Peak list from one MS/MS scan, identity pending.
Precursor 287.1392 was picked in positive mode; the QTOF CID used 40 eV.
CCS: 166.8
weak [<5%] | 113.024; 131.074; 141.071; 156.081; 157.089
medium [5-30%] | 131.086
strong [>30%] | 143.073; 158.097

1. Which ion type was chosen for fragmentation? [M+H]+
2. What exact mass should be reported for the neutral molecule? 286.1317
3. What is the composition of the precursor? C16H19N2O3+
4. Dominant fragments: 158.097 C11H12N+; 143.073 C10H9N+; 113.024 C5H5O3+
5. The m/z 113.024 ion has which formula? C5H5O3+
6. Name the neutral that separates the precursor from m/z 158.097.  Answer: C5H7NO3
7. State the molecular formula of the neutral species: C16H18N2O3
8. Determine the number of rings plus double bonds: 9
9. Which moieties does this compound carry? carboxylic acid; amide; benzene ring; indole
10. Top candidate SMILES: Cc1ccc2c(CCNC(=O)C3CC3C(=O)O)c[nH]c2c1
